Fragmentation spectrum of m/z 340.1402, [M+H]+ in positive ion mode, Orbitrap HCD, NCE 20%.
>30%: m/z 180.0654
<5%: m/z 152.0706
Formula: C17H17N5O3
Smiles: COc1cn(CC(=O)Nc2cccc(-c3ncn[nH]3)c2)c(C)cc1=O
